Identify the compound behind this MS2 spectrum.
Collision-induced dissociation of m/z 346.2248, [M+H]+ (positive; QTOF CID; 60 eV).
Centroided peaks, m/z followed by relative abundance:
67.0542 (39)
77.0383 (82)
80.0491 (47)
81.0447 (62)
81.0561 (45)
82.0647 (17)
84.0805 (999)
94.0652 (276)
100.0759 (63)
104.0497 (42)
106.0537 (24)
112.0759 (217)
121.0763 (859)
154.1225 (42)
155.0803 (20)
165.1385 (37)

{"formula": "C18H27N5O2", "smiles": "c12[nH]ncc1CCCC2NC(=O)N1CCCC(C(=O)NCC2CC2)C1"}
